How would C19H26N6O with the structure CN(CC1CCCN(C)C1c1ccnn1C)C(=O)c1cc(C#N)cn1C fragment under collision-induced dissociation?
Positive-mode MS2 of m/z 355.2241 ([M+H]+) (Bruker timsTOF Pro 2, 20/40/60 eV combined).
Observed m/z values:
strong (>30%): 133.0401 [C7H5N2O+] 192.1499 [C11H18N3+] 110.0968 [C7H12N+] 355.2244 [C19H27N6O+]
medium (5-30%): 324.1820 [C18H22N5O+] 119.0610 [C7H7N2+] 105.0452 [C6H5N2+] 95.0621 [C5H7N2+] 135.0921 [C8H11N2+] 97.0888 [C6H11N+] 78.0344 [C5H4N+] 96.0813 [C6H10N+] 176.0822 [C9H10N3O+] 161.1078 [C10H13N2+]
weak (<5%): 83.0610 [C4H7N2+] 94.0656 [C6H8N+]
